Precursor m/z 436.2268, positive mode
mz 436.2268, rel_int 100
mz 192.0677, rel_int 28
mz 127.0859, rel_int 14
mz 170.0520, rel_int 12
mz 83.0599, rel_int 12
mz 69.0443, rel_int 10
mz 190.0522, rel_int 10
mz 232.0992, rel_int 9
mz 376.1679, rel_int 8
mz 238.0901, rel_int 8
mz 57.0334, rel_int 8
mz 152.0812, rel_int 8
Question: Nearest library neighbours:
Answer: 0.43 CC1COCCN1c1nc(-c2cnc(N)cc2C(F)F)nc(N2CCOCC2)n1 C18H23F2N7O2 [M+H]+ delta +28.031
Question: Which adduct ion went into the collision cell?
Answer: [M+H]+
Question: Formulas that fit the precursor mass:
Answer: C20H27F2N7O2 (+0.2 ppm), C21H35ClFNO5 (+1.7 ppm), C19H31F6NO3 (-3.0 ppm); 59 CHNOPSFCl formulas within 5 ppm
Question: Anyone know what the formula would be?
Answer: C20H27F2N7O2
Question: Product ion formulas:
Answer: 57.0334 C3H5O+
Question: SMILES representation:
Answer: CC1COCCN1c1nc(-c2cnc(N)cc2C(F)F)nc(N2C(C)COCC2C)n1
Question: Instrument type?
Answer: Orbitrap ID-X
Question: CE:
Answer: 60% (normalized)
